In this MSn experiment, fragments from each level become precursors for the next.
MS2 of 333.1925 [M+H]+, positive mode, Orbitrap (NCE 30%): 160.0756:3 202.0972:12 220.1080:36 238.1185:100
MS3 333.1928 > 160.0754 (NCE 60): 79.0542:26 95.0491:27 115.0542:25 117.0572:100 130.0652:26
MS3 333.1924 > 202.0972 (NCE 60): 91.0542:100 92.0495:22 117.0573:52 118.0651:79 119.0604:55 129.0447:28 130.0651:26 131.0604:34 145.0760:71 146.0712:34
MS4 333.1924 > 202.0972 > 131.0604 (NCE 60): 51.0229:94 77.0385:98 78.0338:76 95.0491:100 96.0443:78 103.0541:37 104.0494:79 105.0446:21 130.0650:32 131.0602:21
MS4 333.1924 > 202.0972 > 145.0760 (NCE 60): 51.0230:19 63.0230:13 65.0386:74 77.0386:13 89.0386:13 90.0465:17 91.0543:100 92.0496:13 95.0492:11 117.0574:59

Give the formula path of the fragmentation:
C17H25N4O3+ -(C6H13NO2)-> C11H12N3O+ -(C3H5NO)-> C8H7N2+
C17H25N4O3+ -(C6H13NO2)-> C11H12N3O+ -(C2H3NO)-> C9H9N2+
Formula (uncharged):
C17H24N4O3
In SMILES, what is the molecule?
O=C(C)NCC1CCn2ncc(C(=O)N3CCOCC34CC4)c2C1
